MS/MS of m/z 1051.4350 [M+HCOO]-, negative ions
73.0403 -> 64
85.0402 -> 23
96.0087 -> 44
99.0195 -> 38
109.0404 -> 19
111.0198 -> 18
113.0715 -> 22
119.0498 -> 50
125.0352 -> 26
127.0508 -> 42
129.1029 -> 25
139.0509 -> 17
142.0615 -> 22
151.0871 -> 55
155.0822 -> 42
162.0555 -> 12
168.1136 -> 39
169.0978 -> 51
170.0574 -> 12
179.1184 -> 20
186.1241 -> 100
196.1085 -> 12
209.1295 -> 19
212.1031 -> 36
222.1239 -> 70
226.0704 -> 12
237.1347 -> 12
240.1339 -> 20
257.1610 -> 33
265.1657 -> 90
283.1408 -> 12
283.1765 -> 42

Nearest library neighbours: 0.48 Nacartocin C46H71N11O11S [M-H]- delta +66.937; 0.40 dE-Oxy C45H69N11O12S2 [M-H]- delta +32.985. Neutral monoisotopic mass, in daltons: 1006.4365. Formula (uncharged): C43H66N12O12S2. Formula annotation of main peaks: 222.1239 C11H16N3O2-; 212.1031 C9H14N3O3-; 186.1241 C8H16N3O2-; 169.0978 C8H13N2O2-; 168.1136 C8H14N3O-; 151.0871 C8H11N2O-; 99.0195 C3H3N2O2-; 73.0403 C2H5N2O-. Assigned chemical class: Carboxylic acids and derivatives / Amino acids, peptides, and analogues. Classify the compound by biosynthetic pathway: Amino acids and Peptides; Oligopeptides. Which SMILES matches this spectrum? CCC(C)C1NC(=O)C(Cc2ccc(O)cc2)NC(=O)C(N)CSSCC(C(=O)N2CCCC2C(=O)NC(CC(C)C)C(=O)NCC(N)=O)NC(=O)C(CC(N)=O)NC(=O)C(CCC(N)=O)NC1=O. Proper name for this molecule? oxystin. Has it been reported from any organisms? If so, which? Oxystelma esculentum. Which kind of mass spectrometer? Orbitrap ID-X. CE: NCE 60%.
